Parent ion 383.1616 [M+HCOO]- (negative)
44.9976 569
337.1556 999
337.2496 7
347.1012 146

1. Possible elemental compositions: C20H22N2O3 (+1.0 ppm), C17H23FN2O4 (-2.3 ppm), C15H22F4N2O2 (+4.9 ppm); 23 CHNOPSFCl formulas within 5 ppm
2. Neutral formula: C20H22N2O3
3. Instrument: Orbitrap ID-X
4. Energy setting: 15% (normalized)
